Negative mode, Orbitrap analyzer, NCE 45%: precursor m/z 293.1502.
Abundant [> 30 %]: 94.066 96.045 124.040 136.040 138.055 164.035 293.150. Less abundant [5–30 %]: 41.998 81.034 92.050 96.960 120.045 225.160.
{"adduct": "[M-H]-", "candidate_formulas": "C13H24F2N2OS (-0.9 ppm), C10H23ClN6O2 (+1.3 ppm), C15H22N2O4 (-1.6 ppm), C15H28ClFS (-3.2 ppm); 10 CHNOPSFCl formulas within 5 ppm", "formula": "C15H22N2O4", "diagnostic_ions": "41.998 = cyanate", "rdbe": "6", "groups": "amide; pyridine", "smiles": "c1(C)cc(O)cc(=O)n1CC(=O)NC1(CC)CCOCC1"}
